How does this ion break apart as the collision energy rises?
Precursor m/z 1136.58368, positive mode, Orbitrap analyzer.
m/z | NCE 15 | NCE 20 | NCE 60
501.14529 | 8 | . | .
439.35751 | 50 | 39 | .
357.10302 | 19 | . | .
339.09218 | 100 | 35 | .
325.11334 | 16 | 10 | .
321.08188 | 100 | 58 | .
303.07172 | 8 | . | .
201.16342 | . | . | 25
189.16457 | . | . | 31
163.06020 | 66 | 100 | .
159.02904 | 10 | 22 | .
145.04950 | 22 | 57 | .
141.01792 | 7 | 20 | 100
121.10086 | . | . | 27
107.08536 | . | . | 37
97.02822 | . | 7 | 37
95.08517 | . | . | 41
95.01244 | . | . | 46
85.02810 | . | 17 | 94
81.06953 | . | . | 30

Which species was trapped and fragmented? [M+NH4]+
MolecularFormula: C54H86O24
Structure, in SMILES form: CC1(C)CCC2(C(=O)OC3OC(CO)C(O)C(O)C3O)CCC3(C)C(=CCC4C5(C)CCC(OC6OC(C(=O)O)C(OC7OC(CO)C(O)C(O)C7O)C(OC7OC(CO)C(O)C(O)C7O)C6O)C(C)(C)C5CCC43C)C2C1
